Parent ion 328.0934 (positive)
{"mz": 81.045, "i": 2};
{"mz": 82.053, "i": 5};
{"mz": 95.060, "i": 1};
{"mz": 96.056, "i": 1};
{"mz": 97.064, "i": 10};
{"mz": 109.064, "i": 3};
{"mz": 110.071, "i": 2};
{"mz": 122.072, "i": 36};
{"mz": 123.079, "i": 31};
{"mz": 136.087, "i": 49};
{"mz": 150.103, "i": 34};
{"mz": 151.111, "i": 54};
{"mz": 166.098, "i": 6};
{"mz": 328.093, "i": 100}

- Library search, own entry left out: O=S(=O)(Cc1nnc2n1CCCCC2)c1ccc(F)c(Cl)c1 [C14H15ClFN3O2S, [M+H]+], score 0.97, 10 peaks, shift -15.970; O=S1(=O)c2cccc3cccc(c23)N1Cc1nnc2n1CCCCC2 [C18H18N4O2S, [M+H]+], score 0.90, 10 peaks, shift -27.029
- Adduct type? [M+H]+
- Deduce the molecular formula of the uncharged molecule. C14H15F2N3O2S
- rdbe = 8
- Structure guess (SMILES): O=S(=O)(Cc1nnc2n1CCCCC2)c1cc(F)ccc1F
- MS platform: Bruker timsTOF Pro 2
- CE: stepped 20/40/60 eV
- CCS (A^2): 168.8
